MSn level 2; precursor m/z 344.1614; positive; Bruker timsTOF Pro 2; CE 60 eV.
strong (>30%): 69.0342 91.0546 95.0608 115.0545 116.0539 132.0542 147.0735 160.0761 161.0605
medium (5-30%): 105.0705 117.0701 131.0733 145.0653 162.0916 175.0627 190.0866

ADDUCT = [M+H]+
FORMULA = C18H21N3O4
GROUPS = carboxylic acid, amide, methoxy, benzene ring, pyrazole
SMILES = COc1ccc(C(=O)O)c2c1CN(C(=O)CC(C)n1cccn1)CC2
